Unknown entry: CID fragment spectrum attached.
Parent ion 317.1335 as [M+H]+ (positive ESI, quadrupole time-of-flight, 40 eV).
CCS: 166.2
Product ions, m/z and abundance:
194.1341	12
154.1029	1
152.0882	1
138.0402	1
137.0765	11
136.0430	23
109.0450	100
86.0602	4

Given [M+H]+, one obtains M = 317.1335 - 1.0073 = 316.1262 Da.
formula_candidates=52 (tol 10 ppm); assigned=C14H21FN2O3S; error=+1.7 ppm; rdbe=5
With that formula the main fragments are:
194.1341 C12H17FN+, loss of C2H5NO3S
137.0765 C9H10F+, loss of C5H12N2O3S
136.0430 C4H10NO2S+, loss of C10H12FNO
109.0450 C7H6F+, loss of C7H16N2O3S; fluorobenzyl
86.0602 C4H8NO+, loss of C10H14FNO2S
Fragment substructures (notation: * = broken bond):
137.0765 *C(C)Cc1ccccc1F
136.0430 *C(C)(C)NS(C)(=O)=O
109.0450 *Cc1ccccc1F
The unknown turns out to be N-[1-(2-fluorophenyl)propan-2-yl]-2-methanesulfonamido-2-methylpropanamide; its formula is C14H21FN2O3S and its SMILES is CC(Cc1ccccc1F)NC(=O)C(C)(C)NS(C)(=O)=O.
